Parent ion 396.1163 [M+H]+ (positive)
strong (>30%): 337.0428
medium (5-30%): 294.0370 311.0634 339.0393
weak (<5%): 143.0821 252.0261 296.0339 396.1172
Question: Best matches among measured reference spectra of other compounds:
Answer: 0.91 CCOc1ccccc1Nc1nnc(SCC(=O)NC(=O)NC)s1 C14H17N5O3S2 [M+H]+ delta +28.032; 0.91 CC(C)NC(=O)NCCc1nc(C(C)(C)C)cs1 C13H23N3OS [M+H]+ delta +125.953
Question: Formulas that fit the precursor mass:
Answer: C17H27Cl2NO3S (+0.4 ppm), C16H21N5O3S2 (+1.1 ppm), C15H26ClN3O3S2 (-3.5 ppm), C19H23ClNO4P (+9.4 ppm); 165 CHNOPSFCl formulas within 10 ppm
Question: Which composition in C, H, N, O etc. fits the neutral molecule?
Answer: C16H21N5O3S2
Question: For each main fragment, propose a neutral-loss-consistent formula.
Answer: 337.0428 C13H13N4O3S2+, 311.0634 C12H15N4O2S2+, 294.0370 C12H12N3O2S2+
Question: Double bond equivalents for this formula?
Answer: 9
Question: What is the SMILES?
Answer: CCOc1ccccc1Nc1nnc(SCC(=O)NC(=O)NC(C)C)s1
Question: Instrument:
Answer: Bruker timsTOF Pro 2
Question: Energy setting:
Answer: 20 eV
Question: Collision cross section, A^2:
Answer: 199.0
